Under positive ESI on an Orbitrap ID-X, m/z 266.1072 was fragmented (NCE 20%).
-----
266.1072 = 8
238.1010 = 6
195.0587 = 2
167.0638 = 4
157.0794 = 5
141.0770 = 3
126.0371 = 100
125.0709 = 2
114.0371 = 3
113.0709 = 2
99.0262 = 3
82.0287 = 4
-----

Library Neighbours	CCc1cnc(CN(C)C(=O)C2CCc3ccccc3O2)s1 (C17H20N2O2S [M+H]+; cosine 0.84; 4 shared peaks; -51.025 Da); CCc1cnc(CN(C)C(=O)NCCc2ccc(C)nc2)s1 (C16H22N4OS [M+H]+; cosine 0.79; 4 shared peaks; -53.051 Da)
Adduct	[M+H]+
Formula	C11H15N5OS
Fragments	167.0638 C8H11N2S+; 157.0794 C7H13N2S+; 141.0770 C5H9N4O+; 126.0371 C6H8NS+; 114.0371 C5H8NS+
Smiles	CCc1cnc(CN(C)C(=O)c2cnnn2C)s1
